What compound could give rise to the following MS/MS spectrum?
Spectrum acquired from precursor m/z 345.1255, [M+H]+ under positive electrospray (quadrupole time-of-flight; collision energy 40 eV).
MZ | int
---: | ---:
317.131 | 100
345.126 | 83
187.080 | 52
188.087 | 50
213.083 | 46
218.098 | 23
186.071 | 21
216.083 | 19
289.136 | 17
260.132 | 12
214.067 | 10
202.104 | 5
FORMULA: C18H17FN2O4
SMILES: O=C(O)C1CN(C(=O)c2cc(C3CC3)nc3ccc(F)cc23)CCO1
